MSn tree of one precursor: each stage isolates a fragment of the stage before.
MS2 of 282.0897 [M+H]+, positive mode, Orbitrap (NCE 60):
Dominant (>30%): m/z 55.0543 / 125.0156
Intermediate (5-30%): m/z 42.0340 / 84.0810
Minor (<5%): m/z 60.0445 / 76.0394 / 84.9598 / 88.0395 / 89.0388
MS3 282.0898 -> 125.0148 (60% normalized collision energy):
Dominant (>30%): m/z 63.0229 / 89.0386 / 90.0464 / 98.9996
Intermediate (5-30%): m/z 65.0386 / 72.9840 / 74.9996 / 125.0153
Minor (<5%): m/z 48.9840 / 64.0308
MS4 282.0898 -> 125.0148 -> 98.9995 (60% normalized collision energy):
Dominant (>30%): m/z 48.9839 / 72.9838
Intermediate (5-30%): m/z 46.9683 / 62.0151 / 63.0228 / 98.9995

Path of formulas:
C14H17ClNO3+ -(C7H11NO3)-> C7H6Cl+ -(C2H2)-> C5H4Cl+
Molecular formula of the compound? C14H16ClNO3. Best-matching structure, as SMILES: O=C(O)CN(CC1CC1)C(=O)Cc1ccc(Cl)cc1.
